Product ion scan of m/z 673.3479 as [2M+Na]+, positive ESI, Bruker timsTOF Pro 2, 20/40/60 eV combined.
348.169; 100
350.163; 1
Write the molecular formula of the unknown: C19H23N3O2. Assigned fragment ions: 348.169 C19H23N3NaO2+.
